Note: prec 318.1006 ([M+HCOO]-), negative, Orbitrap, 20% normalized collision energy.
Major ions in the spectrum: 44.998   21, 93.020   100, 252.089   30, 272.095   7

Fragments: 272.095 C13H11FN5O-, 252.089 C13H10N5O-, 93.020 C3HN4-
Neutral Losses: CH2O2 (formic acid from the adduct) to 272.095
Formula: C13H12FN5O
Rdbe: 10
Smiles: N#Cc1ncn(CC(=O)N(C)Cc2ccccc2F)n1
